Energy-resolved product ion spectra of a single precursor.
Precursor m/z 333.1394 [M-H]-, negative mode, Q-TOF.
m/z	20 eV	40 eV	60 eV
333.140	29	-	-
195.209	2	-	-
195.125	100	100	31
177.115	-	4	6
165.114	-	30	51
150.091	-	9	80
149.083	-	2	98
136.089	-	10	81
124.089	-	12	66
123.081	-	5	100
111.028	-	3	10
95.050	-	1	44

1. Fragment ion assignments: 195.125 C9H15N4O-, 165.114 C8H13N4-, 149.083 C7H9N4-, 136.089 C7H10N3-, 124.089 C6H10N3-, 111.028 C6H7S-, 95.050 C6H7O-
2. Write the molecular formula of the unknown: C16H22N4O2S
3. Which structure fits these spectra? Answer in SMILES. CCCc1n[nH]c(C2CN(C(=O)CCc3ccsc3)CCO2)n1
